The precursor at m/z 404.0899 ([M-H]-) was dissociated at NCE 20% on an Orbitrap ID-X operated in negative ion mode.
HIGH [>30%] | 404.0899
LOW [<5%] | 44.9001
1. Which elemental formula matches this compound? C16H18F3N3O4S
